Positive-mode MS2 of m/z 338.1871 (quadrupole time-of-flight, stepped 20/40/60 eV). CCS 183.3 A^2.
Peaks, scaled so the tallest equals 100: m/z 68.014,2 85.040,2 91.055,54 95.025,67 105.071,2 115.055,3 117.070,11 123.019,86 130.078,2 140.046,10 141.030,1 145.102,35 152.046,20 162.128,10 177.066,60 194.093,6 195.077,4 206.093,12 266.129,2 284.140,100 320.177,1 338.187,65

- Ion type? [M+H]+
- Identify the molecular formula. C20H23N3O2
- Suggested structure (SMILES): O=C(c1cnc(OCC2CC2)cn1)N1CCCC1Cc1ccccc1
